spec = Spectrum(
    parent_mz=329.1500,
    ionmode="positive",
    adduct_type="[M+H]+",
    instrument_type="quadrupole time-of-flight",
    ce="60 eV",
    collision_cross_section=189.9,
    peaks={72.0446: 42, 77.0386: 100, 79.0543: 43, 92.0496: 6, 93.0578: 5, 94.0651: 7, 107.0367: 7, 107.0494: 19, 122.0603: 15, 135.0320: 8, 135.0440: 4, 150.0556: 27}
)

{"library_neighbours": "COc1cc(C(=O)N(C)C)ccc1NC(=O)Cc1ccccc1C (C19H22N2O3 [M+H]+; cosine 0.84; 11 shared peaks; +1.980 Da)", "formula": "C18H20N2O4", "precursor_ion": "C18H21N2O4+", "diagnostic_ions": "135.0440 = methylenedioxybenzyl or methoxybenzoyl; 77.0386 = phenyl", "smiles": "COc1cc(C(=O)N(C)C)ccc1NC(=O)C1CC1c1ccco1", "name": "4-[2-(furan-2-yl)cyclopropaneamido]-3-methoxy-N,N-dimethylbenzamide"}
